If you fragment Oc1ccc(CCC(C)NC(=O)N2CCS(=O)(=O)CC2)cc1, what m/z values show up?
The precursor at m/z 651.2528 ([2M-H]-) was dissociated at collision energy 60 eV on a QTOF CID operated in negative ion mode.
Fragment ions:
119.0490 (4), 134.0275 (63), 164.1076 (9), 190.0870 (89), 207.1138 (100), 233.1302 (27), 325.1229 (4)
